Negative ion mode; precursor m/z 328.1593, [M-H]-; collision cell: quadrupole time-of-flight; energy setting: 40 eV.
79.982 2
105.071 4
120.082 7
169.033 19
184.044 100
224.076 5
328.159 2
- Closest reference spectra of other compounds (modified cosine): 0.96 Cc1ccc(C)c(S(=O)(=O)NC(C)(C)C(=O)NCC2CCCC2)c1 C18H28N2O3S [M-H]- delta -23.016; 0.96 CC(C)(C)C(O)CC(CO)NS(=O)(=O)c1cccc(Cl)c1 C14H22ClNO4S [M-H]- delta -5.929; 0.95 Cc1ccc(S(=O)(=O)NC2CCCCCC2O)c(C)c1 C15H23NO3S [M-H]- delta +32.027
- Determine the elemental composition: C16H27NO4S
- Ion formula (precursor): C16H26NO4S-
- Can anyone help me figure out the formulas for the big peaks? 224.076 C11H14NO2S-, 184.044 C8H10NO2S-, 169.033 C8H9O2S-, 105.071 C8H9-
- What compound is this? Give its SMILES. Cc1ccc(C)c(S(=O)(=O)NC(CO)CC(O)C(C)(C)C)c1
